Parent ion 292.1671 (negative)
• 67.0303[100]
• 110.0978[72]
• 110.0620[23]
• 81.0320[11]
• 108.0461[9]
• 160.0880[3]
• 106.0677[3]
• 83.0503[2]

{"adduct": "[M-H]-", "candidate_formulas": "C15H23N3O3 (+1.5 ppm), C9H24N7O2P (+5.0 ppm), C15H23F4N (-7.8 ppm); 13 CHNOPSFCl formulas within 10 ppm", "formula": "C15H23N3O3", "fragments": "160.0880 C9H10N3-; 110.0620 C6H8NO-; 108.0461 C6H6NO-; 67.0303 C3H3N2-", "groups": "carboxylic acid, amide, pyrazole", "smiles": "CCC(CC)n1nccc1C(=O)NC1(C(=O)O)CCCC1", "instrument": "Bruker timsTOF Pro 2", "collision_energy": "60 eV"}
